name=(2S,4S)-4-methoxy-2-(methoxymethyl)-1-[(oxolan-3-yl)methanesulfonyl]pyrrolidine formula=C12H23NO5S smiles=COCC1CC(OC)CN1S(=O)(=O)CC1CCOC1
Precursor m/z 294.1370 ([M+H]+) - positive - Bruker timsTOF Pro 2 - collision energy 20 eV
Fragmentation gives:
> 30 % at m/z 262.111 [C11H20NO4S+]; 113.084 [C6H11NO+].
5–30 % at m/z 294.137 [C12H24NO5S+]; 198.149; 149.027 [C5H9O3S+]; 128.107 [C7H14NO+]; 112.076 [C6H10NO+].
